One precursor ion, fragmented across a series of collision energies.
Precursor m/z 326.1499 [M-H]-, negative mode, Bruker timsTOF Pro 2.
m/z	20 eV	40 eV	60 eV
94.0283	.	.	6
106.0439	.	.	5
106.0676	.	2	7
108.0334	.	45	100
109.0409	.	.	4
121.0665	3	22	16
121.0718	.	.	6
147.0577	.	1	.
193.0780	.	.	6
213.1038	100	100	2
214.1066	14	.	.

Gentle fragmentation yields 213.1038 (C13H13N2O-) as the main ion, while stronger fragmentation makes 108.0334 (C5H4N2O-) the main ion.
{"fragments": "213.1038 C13H13N2O-, 121.0665 C8H9O-, 108.0334 C5H4N2O-", "formula": "C18H21N3O3", "smiles": "CC(=O)N(C)CC(=O)Nc1cccnc1Oc1cccc(C)c1C"}
